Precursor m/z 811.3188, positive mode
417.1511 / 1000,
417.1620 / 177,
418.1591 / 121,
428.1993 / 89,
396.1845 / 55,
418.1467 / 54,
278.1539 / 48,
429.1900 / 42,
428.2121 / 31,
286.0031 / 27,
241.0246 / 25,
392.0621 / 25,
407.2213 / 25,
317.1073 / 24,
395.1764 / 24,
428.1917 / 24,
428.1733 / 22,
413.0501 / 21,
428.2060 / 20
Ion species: [2M+Na]+. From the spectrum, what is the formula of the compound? C21H22N4O4. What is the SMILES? O(C)Cc1nnc(C23CCC2CCN3C(=O)c2cc3ccccc3c(=O)n2C)o1. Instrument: Bruker timsTOF Pro 2. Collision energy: stepped 20/40/60 eV. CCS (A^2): 272.6.
